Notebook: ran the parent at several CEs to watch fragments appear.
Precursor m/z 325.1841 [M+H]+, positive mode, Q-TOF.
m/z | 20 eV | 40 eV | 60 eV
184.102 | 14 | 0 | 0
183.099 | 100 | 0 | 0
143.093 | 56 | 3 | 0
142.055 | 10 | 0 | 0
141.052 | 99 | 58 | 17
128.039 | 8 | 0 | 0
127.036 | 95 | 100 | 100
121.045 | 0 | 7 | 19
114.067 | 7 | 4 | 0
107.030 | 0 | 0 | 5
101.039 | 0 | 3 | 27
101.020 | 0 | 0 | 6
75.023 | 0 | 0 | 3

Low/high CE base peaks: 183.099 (C11H13F2+) / 127.036 (C7H5F2+).
FRAGMENTS: 183.099 C11H13F2+; 143.093 C5H11N4O+; 141.052 C8H7F2+; 127.036 C7H5F2+
FORMULA: C16H22F2N4O
SMILES: CN(C)c1noc(CNC(c2ccc(F)cc2F)C(C)(C)C)n1
